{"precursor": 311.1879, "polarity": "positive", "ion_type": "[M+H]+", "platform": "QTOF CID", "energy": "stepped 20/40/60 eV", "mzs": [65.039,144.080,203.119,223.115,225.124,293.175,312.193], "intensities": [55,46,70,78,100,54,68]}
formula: C18H22N4O
groups: amide; aniline nitrogen; pyridine; pyrrolidine
smiles: Cc1cccc(NCC2CCCN2C(=O)c2cccc(C)n2)n1
name: 6-methyl-N-{[1-(6-methylpyridine-2-carbonyl)pyrrolidin-2-yl]methyl}pyridin-2-amine
